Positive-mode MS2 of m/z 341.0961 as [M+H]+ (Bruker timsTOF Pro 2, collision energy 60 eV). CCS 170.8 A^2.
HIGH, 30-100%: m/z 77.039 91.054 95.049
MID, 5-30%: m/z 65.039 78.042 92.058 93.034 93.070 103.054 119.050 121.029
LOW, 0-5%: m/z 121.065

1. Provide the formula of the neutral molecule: C18H16N2O3S
2. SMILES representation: O=C(Nc1nccs1)c1ccccc1OCCOc1ccccc1
